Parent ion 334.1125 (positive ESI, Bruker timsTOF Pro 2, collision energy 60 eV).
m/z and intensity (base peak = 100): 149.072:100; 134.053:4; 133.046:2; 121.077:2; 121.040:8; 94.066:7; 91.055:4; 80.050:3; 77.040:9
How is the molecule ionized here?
[M+H]+
Formula:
C17H17ClFN3O
Deduced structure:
O=C(NC1CC1c1c(F)cccc1Cl)c1[nH]nc2c1CCCC2
